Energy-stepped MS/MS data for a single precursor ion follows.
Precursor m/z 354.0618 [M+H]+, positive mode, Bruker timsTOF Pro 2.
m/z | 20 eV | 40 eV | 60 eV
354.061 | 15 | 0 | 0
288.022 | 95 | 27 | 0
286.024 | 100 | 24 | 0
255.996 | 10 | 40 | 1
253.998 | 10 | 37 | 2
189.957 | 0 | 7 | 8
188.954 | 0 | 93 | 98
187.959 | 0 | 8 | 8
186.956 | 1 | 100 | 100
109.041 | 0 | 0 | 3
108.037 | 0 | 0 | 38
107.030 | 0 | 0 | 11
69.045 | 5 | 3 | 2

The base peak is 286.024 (C12H14BrFNO+) when the collision energy is low and 186.956 (C7H5BrF+) when it is high.
Neutral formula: C15H17BrFN3O. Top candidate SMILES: COC1CC(c2ncc[nH]2)N(Cc2cccc(F)c2Br)C1.
